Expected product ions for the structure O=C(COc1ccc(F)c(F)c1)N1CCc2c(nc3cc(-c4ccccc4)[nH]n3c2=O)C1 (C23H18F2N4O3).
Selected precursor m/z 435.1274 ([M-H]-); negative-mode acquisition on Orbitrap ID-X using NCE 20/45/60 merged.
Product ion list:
peak_mz: [129.0151, 208.0759, 235.0869, 236.0823, 247.0742, 261.0773, 263.0930, 265.1088, 305.1036, 435.1272]
abundance: [13.6, 10.3, 6.9, 2.9, 2.6, 9.5, 100.0, 5.0, 4.8, 49.0]
